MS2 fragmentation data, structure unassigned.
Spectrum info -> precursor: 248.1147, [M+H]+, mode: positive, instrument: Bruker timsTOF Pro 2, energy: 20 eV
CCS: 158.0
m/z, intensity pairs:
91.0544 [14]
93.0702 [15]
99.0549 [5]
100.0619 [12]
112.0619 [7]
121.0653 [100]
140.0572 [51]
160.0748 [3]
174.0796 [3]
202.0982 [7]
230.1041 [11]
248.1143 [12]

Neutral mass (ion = [M+H]+): 248.1147 - 1.0073 = 247.1074 Da.
At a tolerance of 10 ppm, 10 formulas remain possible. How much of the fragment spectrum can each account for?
C11H13N5O2 +2.0 ppm, 100%
C8H14FN5O3 -2.6 ppm, 99%
C9H18N3O3P -4.7 ppm, 68%
C6H14ClN9 +5.5 ppm, 77%
best_formula=C11H13N5O2 ppm_error=+2.0 rdbe=8
How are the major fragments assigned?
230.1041 C11H12N5O+, loss of water (H2O)
140.0572 C4H6N5O+, loss of C7H8O
121.0653 C8H9O+, loss of C3H5N5O
112.0619 C3H6N5+, loss of C8H8O2
100.0619 C2H6N5+, loss of C9H8O2
93.0702 C7H9+, loss of C4H5N5O2
91.0544 C7H7+, loss of C4H7N5O2
Fragments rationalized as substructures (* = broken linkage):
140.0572 *CC(=O)Nc1nnn(C)n1
121.0653 *COc1ccc(C)cc1
100.0619 *Nc1nnn(C)n1
93.0702 *c1ccc(C)cc1
Match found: C11H13N5O2 / Cc1ccc(OCC(=O)Nc2nnn(C)n2)cc1
